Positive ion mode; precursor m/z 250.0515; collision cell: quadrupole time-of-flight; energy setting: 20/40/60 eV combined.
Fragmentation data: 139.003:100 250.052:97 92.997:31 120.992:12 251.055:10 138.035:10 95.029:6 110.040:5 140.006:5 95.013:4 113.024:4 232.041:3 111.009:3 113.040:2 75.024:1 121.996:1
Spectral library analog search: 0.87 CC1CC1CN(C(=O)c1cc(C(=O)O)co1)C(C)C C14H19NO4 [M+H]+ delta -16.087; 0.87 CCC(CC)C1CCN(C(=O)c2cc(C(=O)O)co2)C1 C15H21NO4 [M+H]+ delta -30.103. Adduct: [M+H]+. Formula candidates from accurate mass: C12H8FNO4 (+2.0 ppm), C8H13ClN3O2P (+3.3 ppm), C7H8F5NO3 (+7.2 ppm), C10H8ClN5O (+10.0 ppm); 23 CHNOPSFCl formulas within 10 ppm. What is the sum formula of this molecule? C12H8FNO4. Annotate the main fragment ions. 139.003 C6H3O4+, 120.992 C6HO3+, 92.997 C5HO2+. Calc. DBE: 9. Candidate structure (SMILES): O=C(O)c1coc(C(=O)Nc2cccc(F)c2)c1.
